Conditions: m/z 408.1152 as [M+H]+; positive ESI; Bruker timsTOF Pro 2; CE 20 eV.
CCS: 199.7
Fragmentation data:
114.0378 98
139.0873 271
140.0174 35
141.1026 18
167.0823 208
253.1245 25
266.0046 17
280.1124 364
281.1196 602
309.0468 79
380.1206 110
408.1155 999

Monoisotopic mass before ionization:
407.1070
Parent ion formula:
C19H23ClN3O3S+
Identify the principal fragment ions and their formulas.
380.1206 C18H23ClN3O2S+; 309.0468 C14H14ClN2O2S+; 167.0823 C8H11N2O2+; 139.0873 C7H11N2O+; 114.0378 C5H8NS+
What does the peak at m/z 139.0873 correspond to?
C7H11N2O+
Mass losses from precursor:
CO (carbon monoxide) to 380.1206
Top-ranked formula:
C19H22ClN3O3S
What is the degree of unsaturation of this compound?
10
Please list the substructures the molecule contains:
amide, lactam, benzene ring, piperazine, thiazole, aryl chloride
Connectivity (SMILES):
Cc1nc(COc2ccc(Cl)cc2)sc1C(=O)N1CCNC(=O)C1C(C)C
